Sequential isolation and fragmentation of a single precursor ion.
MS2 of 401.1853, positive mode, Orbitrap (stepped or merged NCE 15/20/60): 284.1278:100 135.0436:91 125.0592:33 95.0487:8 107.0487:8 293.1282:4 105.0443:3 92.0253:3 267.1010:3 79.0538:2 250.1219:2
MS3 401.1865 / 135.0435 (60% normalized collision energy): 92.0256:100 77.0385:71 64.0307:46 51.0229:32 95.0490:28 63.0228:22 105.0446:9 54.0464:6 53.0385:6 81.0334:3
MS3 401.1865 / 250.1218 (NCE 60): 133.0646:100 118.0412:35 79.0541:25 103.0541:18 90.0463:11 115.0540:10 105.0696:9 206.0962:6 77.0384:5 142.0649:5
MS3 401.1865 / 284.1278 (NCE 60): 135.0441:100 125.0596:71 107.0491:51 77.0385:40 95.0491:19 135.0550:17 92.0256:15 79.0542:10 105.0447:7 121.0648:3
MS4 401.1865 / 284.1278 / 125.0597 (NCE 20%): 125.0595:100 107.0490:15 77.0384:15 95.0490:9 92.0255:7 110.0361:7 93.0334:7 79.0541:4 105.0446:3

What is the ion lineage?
C25H25N2O3+, minus C17H18N2O gives C8H7O2+
C25H25N2O3+, minus C8H9NO2 gives C17H16NO+
C25H25N2O3+, minus C8H7N gives C17H18NO3+
Adduct	[M+H]+
Formula	C25H24N2O3
Smiles	COc1ccc(C(CNC(=O)c2cccc(OC)c2)c2c[nH]c3ccccc23)cc1
